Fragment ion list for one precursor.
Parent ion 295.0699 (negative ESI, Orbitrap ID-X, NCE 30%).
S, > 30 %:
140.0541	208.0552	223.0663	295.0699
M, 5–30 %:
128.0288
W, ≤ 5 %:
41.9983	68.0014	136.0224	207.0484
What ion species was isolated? [M-H]-. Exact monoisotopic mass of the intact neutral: 296.0766. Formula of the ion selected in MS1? C12H15N4OS2-. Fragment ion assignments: 140.0541 C7H10NS-; 128.0288 C4H6N3S-; 41.9983 CNO-. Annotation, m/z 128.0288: C4H6N3S-. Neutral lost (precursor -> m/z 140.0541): C5H5N3OS. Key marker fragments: 41.9983 = cyanate. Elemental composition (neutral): C12H16N4OS2. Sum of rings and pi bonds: 7. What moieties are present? urea, thiophene. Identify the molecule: 3-(5-ethyl-1,3,4-thiadiazol-2-yl)-1-methyl-1-[1-(thiophen-2-yl)ethyl]urea. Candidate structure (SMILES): CCc1nnc(NC(=O)N(C)C(C)c2cccs2)s1.
